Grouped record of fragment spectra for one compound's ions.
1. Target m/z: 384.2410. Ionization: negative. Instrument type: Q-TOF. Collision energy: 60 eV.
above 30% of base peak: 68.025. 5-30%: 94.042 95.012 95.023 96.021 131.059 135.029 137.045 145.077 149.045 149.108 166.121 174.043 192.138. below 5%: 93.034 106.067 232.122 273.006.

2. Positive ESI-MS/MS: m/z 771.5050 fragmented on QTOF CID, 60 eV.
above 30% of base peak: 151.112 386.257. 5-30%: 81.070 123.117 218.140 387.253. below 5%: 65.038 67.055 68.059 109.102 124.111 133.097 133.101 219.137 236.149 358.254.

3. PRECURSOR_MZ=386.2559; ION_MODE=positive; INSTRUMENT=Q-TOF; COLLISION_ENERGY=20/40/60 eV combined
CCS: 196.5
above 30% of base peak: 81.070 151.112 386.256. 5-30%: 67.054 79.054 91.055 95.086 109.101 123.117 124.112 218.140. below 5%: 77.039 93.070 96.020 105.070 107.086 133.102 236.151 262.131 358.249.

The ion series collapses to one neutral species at 385.2483 from 384.2410 as [M-H]-, 385.2489 from 771.5050 as [2M+H]+, 385.2486 from 386.2559 as [M+H]+.
Predicted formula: C21H31N5O2. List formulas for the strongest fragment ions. from the [M+H]+ precursor, 151.112 C10H15O+; 123.117 C9H15+; 81.070 C6H9+; 79.054 C6H7+; 67.054 C5H7+. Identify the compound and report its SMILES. O=C(NC1(C2CCN(C(=O)C3(C4CCCCC4)CC3)CC2)CC1)c1c[nH]nn1.
